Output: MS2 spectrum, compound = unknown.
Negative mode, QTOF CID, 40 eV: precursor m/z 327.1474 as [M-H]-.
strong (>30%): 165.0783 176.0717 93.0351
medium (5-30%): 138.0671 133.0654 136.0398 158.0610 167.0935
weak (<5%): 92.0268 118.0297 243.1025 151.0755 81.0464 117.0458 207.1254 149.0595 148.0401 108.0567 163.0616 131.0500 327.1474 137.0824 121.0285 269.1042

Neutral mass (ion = [M-H]-): 327.1474 + 1.0073 = 328.1547 Da.
Candidates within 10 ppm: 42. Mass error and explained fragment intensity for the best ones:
C14H21FN4O4 0.0 ppm, 100%
C10H20N10OS +1.4 ppm, 100%
C17H20N4O3 +3.5 ppm, 100%
Fragment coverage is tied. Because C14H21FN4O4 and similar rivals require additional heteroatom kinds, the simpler C17H20N4O3 is chosen (+3.5 ppm; RDBE 10).
Diagnostic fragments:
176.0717 C10H10NO2-, loss of C7H9N3O
165.0783 C7H9N4O-, loss of C10H10O2
158.0610 C10H8NO-, loss of C7H11N3O2
138.0671 C6H8N3O-, loss of C11H11NO2
136.0398 C7H6NO2-, loss of C10H13N3O
133.0654 C9H9O-, loss of C8H10N4O2
93.0351 C6H5O-, loss of C11H14N4O2
Suggested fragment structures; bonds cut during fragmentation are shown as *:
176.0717 *NC(=O)c1ccccc1OCC=C
165.0783 *NCc1nnc(C2CCOC2)[nH]1
138.0671 *c1nnc(C2CCOC2)[nH]1
136.0398 *NC(=O)c1ccccc1O*
Correct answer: O=C(NCc1nnc(C2CCOC2)[nH]1)c1ccccc1OCC=C with formula C17H20N4O3
